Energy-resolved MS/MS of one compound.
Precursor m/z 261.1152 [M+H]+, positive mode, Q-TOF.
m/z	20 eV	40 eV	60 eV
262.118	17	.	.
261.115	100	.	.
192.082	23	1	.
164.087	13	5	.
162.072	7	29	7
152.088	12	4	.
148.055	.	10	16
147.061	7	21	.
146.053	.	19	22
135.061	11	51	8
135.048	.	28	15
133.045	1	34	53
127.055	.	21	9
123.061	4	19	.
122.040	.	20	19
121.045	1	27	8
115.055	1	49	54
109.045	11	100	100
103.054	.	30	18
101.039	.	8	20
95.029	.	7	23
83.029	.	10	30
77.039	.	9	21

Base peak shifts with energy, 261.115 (C13H14FN4O+) first, then 109.045 (C7H6F+) at the top of the ramp.
Q: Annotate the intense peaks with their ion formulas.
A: 192.082 C11H11FNO+; 164.087 C10H11FN+; 162.072 C10H9FN+; 152.088 C9H11FN+; 148.055 C9H7FN+; 135.061 C9H8F+; 135.048 C8H6FN+; 133.045 C9H6F+
Q: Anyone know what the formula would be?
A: C13H13FN4O
Q: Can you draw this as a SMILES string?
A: O=C(Cn1ccnn1)NC1(c2cccc(F)c2)CC1
